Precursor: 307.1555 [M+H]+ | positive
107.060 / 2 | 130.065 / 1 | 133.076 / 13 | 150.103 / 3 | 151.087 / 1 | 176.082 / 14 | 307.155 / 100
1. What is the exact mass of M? 306.1481
2. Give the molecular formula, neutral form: C18H18N4O
3. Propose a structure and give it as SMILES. O=C(Cc1c[nH]c2ccccc12)NC1CN(c2ccccn2)C1
4. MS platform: Orbitrap ID-X
5. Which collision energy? 20% (normalized)
